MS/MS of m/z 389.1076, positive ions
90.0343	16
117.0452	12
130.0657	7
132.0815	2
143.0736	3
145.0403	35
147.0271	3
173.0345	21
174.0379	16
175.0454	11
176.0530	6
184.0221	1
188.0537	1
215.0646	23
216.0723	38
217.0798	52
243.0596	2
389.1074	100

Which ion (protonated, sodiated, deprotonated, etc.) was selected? [M+H]+. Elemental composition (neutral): C21H16N4O2S. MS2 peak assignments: 217.0798 C12H13N2S+, 216.0723 C12H12N2S+, 145.0403 C8H5N2O+. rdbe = 16. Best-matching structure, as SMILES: Cc1nc(-c2ccc3c(c2)CCN3C(=O)c2n[nH]c(=O)c3ccccc23)cs1. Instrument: Bruker timsTOF Pro 2. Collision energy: stepped 20/40/60 eV. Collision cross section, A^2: 202.7.
